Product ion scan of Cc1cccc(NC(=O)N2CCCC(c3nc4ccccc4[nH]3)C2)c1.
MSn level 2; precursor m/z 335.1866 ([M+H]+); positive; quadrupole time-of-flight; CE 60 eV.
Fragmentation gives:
strong (>30%): 131.0608 [C8H7N2+] 132.0684 [C8H8N2+] 145.0764 [C9H9N2+] 156.0686 [C10H8N2+] 157.0763 [C10H9N2+] 169.0765 [C11H9N2+] 171.0921 [C11H11N2+] 173.1074 [C11H13N2+]
Ion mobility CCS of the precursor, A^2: 184.2
